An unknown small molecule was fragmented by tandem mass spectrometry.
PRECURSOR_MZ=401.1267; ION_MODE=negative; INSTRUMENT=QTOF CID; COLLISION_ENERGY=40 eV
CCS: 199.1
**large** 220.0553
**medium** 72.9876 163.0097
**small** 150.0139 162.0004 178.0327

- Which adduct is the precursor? [M-H]-
- Enter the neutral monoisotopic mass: 402.1337
- Formula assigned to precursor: C17H20F3N4O2S-
- MS2 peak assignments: 220.0553 C10H10N3OS-
- The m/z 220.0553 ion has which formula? C10H10N3OS-
- Neutral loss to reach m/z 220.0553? C7H10F3NO
- Anyone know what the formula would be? C17H21F3N4O2S
- IHD? 8
- Which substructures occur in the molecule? methoxy; urea; benzene ring; trifluoromethyl
- Report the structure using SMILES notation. COc1cccc(Cc2nnc(NC(=O)NC(C(C)(C)C)C(F)(F)F)s2)c1
